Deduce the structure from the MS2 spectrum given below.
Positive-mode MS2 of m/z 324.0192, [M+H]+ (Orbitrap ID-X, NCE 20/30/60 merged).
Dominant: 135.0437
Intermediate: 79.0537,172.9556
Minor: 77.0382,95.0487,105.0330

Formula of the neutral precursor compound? C15H11Cl2NO3
What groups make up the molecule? amide; benzene ring; aryl chloride
Compound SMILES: O=C(NCc1ccc2c(c1)OCO2)c1c(Cl)cccc1Cl
Compound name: Alda-1
